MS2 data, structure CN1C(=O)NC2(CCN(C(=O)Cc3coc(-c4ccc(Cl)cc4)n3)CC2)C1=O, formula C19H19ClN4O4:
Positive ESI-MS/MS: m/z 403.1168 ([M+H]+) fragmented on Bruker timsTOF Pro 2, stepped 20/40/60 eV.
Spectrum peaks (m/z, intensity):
403.1186,1000 C19H20ClN4O4+
220.0162,174 C11H7ClNO2+
192.0216,73 C10H7ClNO+
184.1088,285 C8H14N3O2+
164.0261,57 C9H7ClN+
153.0666,29 C7H9N2O2+
138.9955,77
137.0166,283
125.0717,53 C6H9N2O+
112.0764,34 C6H10NO+
110.9999,27 C6H4Cl+
110.0608,50 C6H8NO+
Ion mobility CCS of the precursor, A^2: 199.5
